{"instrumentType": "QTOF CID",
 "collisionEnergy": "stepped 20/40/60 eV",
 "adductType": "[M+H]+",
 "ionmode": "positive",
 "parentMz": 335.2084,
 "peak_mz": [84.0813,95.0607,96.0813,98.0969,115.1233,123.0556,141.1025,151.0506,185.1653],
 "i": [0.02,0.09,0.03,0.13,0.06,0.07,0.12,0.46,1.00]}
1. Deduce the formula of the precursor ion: C17H27N4O3+
2. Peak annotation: 185.1653 C10H21N2O+, 151.0506 C7H7N2O2+, 98.0969 C6H12N+
3. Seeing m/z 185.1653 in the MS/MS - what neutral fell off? C7H6N2O2
4. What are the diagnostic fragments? 84.0813 = tetrahydropyridinium (piperidine type)
5. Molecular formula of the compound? C17H26N4O3
6. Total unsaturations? 7
7. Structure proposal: CC(C)C(=O)NCC1CCCN(C(=O)Nc2cccn(C)c2=O)C1
8. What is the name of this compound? N-(1-methyl-2-oxo-1,2-dihydropyridin-3-yl)-3-[(2-methylpropanamido)methyl]piperidine-1-carboxamide
